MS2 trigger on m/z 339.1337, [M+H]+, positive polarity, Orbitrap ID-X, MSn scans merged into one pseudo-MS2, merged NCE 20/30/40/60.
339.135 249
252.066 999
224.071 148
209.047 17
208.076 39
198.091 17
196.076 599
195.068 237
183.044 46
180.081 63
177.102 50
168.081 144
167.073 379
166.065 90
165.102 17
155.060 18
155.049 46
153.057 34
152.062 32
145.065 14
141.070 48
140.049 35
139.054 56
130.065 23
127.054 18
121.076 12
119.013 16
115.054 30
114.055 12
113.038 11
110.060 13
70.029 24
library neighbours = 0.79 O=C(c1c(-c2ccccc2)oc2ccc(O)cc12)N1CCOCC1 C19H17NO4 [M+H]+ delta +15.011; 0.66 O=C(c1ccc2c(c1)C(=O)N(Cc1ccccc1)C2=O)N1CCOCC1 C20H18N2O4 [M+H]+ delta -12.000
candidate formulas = C19H18N2O4 (-0.7 ppm), C16H22ClF3O2 (+1.1 ppm), C15H22F3O3P (+1.6 ppm), C12H15FN8O3 (+3.9 ppm); 35 CHNOPSFCl formulas within 5 ppm
formula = C19H18N2O4
smiles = CN1C(=O)c2ccccc2Oc2ccc(C(=O)N3CCOCC3)cc21
